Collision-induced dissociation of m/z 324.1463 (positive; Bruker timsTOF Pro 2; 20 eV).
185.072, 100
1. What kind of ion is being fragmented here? [M+H]+
2. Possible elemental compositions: C14H18FN5O3 (-1.1 ppm), C17H17N5O2 (+2.5 ppm), C14H21ClF3N3 (+4.4 ppm), C22H17N3 (-10.0 ppm); 35 CHNOPSFCl formulas within 10 ppm
3. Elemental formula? C17H17N5O2
4. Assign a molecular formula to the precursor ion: C17H18N5O2+
5. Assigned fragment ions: 185.072 C11H9N2O+
6. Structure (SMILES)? Cc1cnn(-c2ccc(C(=O)NCc3nnc(C4CC4)o3)cc2)c1
